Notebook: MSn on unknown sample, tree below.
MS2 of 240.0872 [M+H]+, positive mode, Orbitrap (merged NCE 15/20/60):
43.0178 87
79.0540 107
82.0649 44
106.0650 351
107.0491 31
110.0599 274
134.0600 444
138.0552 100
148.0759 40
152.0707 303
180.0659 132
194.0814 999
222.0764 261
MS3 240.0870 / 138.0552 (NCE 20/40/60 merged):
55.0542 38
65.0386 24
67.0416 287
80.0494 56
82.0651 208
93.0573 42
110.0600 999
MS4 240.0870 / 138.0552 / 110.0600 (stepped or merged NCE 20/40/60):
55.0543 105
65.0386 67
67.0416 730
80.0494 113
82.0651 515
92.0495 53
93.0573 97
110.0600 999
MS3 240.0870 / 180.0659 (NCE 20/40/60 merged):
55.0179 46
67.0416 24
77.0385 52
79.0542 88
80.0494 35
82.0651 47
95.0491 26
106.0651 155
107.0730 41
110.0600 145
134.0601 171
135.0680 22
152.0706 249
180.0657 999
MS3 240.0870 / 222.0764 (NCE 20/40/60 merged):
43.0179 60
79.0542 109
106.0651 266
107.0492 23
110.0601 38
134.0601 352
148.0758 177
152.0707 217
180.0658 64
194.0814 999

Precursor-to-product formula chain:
C11H14NO5+, minus C4H6O3 gives C7H8NO2+, minus CO gives C6H8NO+
C11H14NO5+, minus C2H4O2 gives C9H10NO3+
C11H14NO5+, minus H2O gives C11H12NO4+
Question: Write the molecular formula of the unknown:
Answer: C11H13NO5
Question: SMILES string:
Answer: CC(=O)c1[nH]cc(CCC(=O)O)c1CC(=O)O
